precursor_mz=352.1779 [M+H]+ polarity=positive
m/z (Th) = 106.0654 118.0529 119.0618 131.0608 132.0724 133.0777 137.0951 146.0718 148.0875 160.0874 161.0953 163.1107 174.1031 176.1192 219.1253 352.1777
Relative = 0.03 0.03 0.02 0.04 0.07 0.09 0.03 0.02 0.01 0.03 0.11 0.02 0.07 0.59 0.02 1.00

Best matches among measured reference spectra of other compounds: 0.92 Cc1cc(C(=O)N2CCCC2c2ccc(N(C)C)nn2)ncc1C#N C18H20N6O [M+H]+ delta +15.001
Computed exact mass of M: 351.1695
Formula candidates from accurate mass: C11H25F4N5OS (-2.8 ppm), C19H21N5O2 (+3.1 ppm), C16H25ClF3N3 (+4.9 ppm), C16H27F2NO3S (+7.6 ppm); 38 CHNOPSFCl formulas within 10 ppm
Molecular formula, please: C19H21N5O2
Output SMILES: CN(C)c1ccc(C2CCCN2C(=O)COc2ccccc2C#N)nn1
Instrument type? Bruker timsTOF Pro 2
Energy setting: stepped 20/40/60 eV
Collision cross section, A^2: 181.3
